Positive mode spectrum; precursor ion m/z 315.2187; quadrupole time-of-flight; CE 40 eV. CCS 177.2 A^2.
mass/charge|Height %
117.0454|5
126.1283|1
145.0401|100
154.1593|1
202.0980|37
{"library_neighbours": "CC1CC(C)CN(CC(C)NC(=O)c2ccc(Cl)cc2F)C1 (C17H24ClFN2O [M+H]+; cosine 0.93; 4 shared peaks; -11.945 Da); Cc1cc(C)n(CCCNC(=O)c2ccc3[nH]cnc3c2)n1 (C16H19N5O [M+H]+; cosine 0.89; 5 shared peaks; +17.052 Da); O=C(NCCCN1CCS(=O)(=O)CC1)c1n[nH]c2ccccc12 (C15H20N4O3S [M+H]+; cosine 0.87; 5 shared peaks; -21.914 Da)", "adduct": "[M+H]+", "formula": "C18H26N4O", "fragments": "202.0980 C11H12N3O+; 145.0401 C8H5N2O+; 117.0454 C7H5N2+", "smiles": "CC1CC(C)CN(CCCNC(=O)c2cccc3[nH]ncc23)C1"}
